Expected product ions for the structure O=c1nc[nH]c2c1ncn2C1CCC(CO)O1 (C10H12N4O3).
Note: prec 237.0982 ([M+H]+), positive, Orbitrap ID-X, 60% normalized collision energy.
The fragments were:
137.045 / 100
110.034 / 25
119.035 / 18
57.033 / 17
55.054 / 15
94.040 / 11
55.029 / 10
82.040 / 5
67.029 / 2
